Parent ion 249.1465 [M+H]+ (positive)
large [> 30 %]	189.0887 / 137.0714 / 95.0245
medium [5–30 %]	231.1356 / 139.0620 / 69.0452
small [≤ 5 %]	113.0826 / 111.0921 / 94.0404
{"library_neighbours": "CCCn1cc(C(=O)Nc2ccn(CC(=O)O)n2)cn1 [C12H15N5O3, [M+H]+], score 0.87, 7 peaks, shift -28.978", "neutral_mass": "248.1386", "formula": "C11H16N6O", "fragments": "189.0887 C8H9N6+, 137.0714 C7H9N2O+, 95.0245 C4H3N2O+", "smiles": "CCCn1cc(C(=O)Nc2nc(C)n(C)n2)cn1", "instrument": "Bruker timsTOF Pro 2", "collision_energy": "40 eV", "ccs": "161.4"}
